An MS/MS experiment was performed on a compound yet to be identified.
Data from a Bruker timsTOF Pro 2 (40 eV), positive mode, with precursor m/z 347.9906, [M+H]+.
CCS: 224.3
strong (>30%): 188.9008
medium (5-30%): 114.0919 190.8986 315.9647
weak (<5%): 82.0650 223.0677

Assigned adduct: [M+H]+. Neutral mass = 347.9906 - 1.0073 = 346.9833 Da.
Allowing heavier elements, C12H14BrNO4S fits at +1.8 ppm (RDBE 6).
Assign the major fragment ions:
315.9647 C11H11BrNO3S+, loss of methanol (CH4O)
188.9008 C5H2BrOS+, loss of C7H13NO3
114.0919 C6H12NO+, loss of C6H3BrO3S
82.0650 C5H8N+, loss of C7H7BrO4S
Structure: COCC1(C(=O)O)CCCN1C(=O)c1sccc1Br (C12H14BrNO4S).
